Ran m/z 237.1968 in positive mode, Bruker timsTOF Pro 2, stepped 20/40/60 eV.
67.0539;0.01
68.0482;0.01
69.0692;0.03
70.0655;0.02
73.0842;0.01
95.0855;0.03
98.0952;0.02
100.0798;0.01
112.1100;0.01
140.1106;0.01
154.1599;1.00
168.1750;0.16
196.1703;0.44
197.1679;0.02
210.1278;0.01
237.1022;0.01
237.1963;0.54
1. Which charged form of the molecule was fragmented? [M+H-H2O]+
2. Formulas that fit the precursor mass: C14H26N2O2 (+2.6 ppm), C7H23FN8O (+8.7 ppm)
3. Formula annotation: C14H26N2O2
4. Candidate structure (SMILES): CCC1(CC)CCCN(C(=O)CNC(C)=O)CC1
